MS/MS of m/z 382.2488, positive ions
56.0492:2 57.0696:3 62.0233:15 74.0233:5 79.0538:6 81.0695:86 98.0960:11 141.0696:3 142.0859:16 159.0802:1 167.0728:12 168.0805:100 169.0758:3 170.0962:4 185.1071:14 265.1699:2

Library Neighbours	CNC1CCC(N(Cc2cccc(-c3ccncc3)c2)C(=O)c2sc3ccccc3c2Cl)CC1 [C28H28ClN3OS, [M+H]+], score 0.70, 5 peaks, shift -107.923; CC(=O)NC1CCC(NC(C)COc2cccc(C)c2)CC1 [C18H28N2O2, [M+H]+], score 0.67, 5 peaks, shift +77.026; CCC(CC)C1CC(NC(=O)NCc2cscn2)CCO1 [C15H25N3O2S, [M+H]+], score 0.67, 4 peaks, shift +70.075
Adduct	[M+H]+
Neutral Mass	381.2416
Candidate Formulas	C23H31N3O2 (-0.3 ppm), C15H33ClFN7O (-1.0 ppm), C18H32ClN7 (+2.0 ppm), C18H31F4N3O (+3.1 ppm), C16H28FN9O (+3.8 ppm); 14 CHNOPSFCl formulas within 5 ppm
Formula	C23H31N3O2
Fragments	168.0805 C12H10N+; 142.0859 C7H12NO2+; 81.0695 C6H9+
Diagnostic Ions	57.0696 = butyl cation
Smiles	O(C(=O)NC1CCC(NCc2cccc(-c3ccncc3)c2)CC1)C(C)(C)C
Instrument	Orbitrap ID-X
Collision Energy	NCE 60
